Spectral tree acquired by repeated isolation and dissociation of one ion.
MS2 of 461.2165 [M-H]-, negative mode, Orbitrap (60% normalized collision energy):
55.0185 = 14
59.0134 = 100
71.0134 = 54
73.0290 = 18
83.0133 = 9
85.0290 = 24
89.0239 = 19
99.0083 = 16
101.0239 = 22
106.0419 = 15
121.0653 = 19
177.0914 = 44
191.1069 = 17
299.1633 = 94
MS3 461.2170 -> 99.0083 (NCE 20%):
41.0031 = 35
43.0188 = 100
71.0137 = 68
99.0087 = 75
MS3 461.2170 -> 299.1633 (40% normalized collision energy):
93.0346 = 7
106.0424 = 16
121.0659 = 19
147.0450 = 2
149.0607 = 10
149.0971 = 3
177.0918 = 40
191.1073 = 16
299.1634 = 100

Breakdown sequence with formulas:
C25H33O8- -(C21H30O5)-> C4H3O3-
C25H33O8- -(C6H10O5)-> C19H23O3-
FORMULA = C25H34O8
NP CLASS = Shikimates and Phenylpropanoids > Diarylheptanoids > Linear diarylheptanoids
NAME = (2r,3r,4s,5s,6r)-2-[1,7-bis(4-hydroxyphenyl)heptan-3-yloxy]-6-(hydroxymethyl)oxane-3,4,5-triol
SMILES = OCC1OC(OC(CCCCc2ccc(O)cc2)CCc2ccc(O)cc2)C(O)C(O)C1O
MAIN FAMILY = Betulaceae
